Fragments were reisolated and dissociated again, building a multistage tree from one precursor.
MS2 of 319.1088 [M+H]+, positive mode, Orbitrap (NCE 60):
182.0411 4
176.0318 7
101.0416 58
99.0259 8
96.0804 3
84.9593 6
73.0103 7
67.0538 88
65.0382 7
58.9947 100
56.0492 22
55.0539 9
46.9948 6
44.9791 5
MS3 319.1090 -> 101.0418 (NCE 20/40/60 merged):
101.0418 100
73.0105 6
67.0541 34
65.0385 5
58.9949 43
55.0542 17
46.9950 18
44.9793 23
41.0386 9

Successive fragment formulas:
C14H18F3N2OS+ -(C9H9F3N2O)-> C5H9S+
Formula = C14H17F3N2OS
Smiles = FC(F)(F)c1cc(OC2CN(C3CCSCC3)C2)ccn1
